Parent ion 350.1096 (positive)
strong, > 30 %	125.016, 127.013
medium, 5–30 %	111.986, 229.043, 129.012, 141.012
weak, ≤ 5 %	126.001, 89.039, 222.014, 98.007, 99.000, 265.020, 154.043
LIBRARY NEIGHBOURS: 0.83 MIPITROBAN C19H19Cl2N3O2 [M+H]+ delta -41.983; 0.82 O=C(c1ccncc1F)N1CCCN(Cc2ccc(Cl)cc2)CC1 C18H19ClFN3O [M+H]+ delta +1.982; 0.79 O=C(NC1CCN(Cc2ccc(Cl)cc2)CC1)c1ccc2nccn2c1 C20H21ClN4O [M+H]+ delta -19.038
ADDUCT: [M+H]+
NEUTRAL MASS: 349.1016
FORMULA: C17H20ClN3OS
PRECURSOR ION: C17H21ClN3OS+
DIAGNOSTIC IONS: 125.016 = chlorobenzyl
SMILES: NCc1nc(C(=O)N(Cc2ccccc2Cl)C2CCCC2)cs1
INSTRUMENT: Bruker timsTOF Pro 2
COLLISION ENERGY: 40 eV
CCS: 180.5
